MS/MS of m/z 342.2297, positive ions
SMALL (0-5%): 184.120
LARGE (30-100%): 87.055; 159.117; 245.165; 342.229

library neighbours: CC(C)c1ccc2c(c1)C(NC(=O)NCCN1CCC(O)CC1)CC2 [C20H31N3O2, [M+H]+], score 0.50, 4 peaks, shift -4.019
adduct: [M+H]+
candidate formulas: C17H32N3O2P (-2.3 ppm), C19H27N5O (+2.5 ppm), C11H31N7O3S (+4.4 ppm), C18H31NO5 (+6.4 ppm), C16H31N5OS (-7.4 ppm); 17 CHNOPSFCl formulas within 10 ppm
formula: C19H27N5O
fragments: 245.165 C15H21N2O+, 159.117 C12H15+, 87.055 C3H7N2O+
smiles: CCc1nncn1CCNC(=O)NC(C)c1ccc2c(c1)CCCC2
instrument: Bruker timsTOF Pro 2
collision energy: 20 eV
ccs: 179.5
